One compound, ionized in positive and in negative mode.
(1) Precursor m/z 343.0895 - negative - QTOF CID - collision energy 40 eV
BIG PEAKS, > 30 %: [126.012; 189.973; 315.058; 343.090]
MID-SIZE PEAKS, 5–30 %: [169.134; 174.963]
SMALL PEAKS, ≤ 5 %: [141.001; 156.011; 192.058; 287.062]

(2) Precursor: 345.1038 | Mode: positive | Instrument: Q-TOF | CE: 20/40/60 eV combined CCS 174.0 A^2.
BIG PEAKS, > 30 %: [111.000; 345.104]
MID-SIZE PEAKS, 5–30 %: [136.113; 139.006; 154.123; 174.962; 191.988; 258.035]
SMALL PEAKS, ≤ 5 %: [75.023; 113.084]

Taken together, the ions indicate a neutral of 344.0968 from 343.0895 as [M-H]-; 344.0965 from 345.1038 as [M+H]+.
formula	C15H21ClN2O3S
fragments	from the [M+H]+ precursor, 258.035 C11H13ClNO2S+; 174.962 C6H4ClO2S+; 154.123 C9H16NO+; 136.113 C9H14N+; 111.000 C6H4Cl+
smiles	O=S(=O)(NC1CCCC1N1CCC(O)C1)c1ccccc1Cl
